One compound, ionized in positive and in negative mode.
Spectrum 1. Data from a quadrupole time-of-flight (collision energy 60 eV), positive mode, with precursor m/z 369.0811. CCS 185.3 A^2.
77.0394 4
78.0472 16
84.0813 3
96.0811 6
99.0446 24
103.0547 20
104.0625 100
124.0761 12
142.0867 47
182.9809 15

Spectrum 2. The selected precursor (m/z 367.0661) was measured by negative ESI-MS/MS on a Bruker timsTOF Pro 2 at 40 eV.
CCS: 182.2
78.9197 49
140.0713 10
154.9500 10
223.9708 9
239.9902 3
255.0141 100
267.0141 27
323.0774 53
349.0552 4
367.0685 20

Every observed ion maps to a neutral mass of 368.0738 from 369.0811 as [M+H]+; 368.0734 from 367.0661 as [M-H]-.
Provide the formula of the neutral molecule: C16H21BrN2O3
Fragment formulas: from the [M-H]- precursor, 323.0774 C15H20BrN2O-, 267.0141 C11H12BrN2O-, 255.0141 C10H12BrN2O-, 140.0713 C7H10NO2-, 78.9197 Br-
Annotated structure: CC(NC(=O)CN1CCCC(C(=O)O)C1)c1ccc(Br)cc1
Best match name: 1-({[1-(4-bromophenyl)ethyl]carbamoyl}methyl)piperidine-3-carboxylic acid
